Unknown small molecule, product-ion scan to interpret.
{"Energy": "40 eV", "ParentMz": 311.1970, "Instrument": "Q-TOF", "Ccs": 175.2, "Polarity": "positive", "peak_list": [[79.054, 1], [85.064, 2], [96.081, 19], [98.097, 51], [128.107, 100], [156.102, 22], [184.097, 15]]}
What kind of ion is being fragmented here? [M+H]+. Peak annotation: 184.097 C9H14NO3+, 156.102 C8H14NO2+, 128.107 C7H14NO+, 98.097 C6H12N+, 96.081 C6H10N+. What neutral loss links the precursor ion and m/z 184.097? C7H13NO. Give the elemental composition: C16H26N2O4. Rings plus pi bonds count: 5. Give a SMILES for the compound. COC1CCCCN(CC(=O)N2CC3(CCCOC3)C2)C1=O.
